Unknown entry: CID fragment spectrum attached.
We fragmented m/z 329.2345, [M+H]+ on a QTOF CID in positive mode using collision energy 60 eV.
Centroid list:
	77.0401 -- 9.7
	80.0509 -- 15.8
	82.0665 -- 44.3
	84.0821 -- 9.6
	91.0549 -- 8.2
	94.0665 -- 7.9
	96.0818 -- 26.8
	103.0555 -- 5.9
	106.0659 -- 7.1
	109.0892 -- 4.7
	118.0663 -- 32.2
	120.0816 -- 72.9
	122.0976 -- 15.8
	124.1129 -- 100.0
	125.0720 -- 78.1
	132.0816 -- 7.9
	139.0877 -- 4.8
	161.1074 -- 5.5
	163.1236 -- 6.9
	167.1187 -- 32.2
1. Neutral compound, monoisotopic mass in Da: 328.2263
2. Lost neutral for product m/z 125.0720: C13H20N2
3. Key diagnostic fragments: 84.0821 = tetrahydropyridinium (piperidine type); 77.0401 = phenyl
4. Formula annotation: C19H28N4O
5. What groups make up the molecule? tertiary amine; aniline nitrogen; urea; benzene ring; piperidine; piperazine
6. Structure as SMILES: C=CCN1CCC(NC(=O)N2CCN(c3ccccc3)CC2)CC1
